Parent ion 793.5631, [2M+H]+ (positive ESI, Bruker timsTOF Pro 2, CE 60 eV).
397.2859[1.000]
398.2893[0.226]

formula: C25H36N2O2
fragments: 397.2859 C25H37N2O2+
groups: amide, tertiary amine, benzene ring, piperidine, pyrrolidine
smiles: O=C(C1CCc2ccccc2O1)N1CCC2(CCN(CCCC3CCC3)CC2)C1
